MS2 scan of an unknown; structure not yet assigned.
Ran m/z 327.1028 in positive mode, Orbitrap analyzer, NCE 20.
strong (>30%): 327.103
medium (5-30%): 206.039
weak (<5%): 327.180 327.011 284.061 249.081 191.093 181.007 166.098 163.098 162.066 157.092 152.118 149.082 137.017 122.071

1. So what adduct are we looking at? [M+H]+
2. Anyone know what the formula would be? C15H14N6OS
3. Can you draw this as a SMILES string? O=C(c1nc2cnccc2s1)N1CCN(c2cnccn2)CC1
